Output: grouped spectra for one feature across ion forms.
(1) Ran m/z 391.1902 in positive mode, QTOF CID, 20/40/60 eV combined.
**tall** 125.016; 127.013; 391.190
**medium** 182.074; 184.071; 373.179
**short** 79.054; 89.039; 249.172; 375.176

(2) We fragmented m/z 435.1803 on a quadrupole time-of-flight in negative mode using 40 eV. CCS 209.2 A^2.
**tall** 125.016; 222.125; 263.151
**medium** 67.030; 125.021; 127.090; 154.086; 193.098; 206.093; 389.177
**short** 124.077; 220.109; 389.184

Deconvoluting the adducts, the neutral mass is 390.1829 from 391.1902 as [M+H]+, 390.1821 from 435.1803 as [M+HCOO]-.
formula: C20H27ClN4O2
fragments: from the [M+H]+ precursor, 373.179 C20H26ClN4O+; 182.074 C10H13ClN+; 125.016 C7H6Cl+; 89.039 C7H5+
smiles: CCN(CC(=O)NC1CC(Cn2cccn2)CC1O)Cc1ccc(Cl)cc1
